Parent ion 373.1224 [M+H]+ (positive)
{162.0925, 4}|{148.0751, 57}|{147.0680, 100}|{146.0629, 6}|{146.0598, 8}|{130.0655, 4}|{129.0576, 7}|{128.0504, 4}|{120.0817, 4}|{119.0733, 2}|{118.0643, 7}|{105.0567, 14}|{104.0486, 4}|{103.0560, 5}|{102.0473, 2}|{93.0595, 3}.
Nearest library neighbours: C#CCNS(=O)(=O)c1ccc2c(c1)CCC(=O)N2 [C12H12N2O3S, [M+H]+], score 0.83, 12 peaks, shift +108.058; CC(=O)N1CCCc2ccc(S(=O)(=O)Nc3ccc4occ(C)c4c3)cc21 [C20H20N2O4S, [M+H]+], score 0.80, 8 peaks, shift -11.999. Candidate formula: C19H20N2O4S. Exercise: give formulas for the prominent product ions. 148.0751 C9H10NO+; 147.0680 C9H9NO+; 146.0598 C9H8NO+; 129.0576 C9H7N+; 118.0643 C8H8N+. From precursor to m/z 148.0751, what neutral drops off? C10H11NO3S. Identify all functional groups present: lactam; methoxy; aniline nitrogen; sulfonamide; benzene ring. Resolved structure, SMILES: COc1ccc2c(c1)CCCN2S(=O)(=O)c1ccc2c(c1)CCC(=O)N2. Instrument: Bruker timsTOF Pro 2. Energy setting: 60 eV. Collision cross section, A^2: 192.6.
